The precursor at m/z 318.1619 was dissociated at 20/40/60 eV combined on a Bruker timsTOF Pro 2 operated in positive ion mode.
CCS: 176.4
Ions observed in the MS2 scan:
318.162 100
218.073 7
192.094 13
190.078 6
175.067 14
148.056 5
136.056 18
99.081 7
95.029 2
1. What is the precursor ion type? [M+H]+
2. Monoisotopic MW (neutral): 317.1540
3. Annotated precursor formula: C17H21FN3O2+
4. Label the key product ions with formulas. 192.094 C10H11FN3+; 175.067 C10H8FN2+; 99.081 C6H11O+
5. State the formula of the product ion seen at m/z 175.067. C10H8FN2+
6. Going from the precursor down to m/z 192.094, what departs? C7H10O2
7. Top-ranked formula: C17H20FN3O2
8. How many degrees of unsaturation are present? 9
9. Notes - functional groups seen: amide, benzene ring, pyrazole, aryl fluoride
10. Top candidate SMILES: Cc1c(NC(=O)C2CCCOC2C)cnn1-c1ccccc1F
11. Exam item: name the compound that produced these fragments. N-[1-(2-fluorophenyl)-5-methyl-1H-pyrazol-4-yl]-2-methyloxane-3-carboxamide
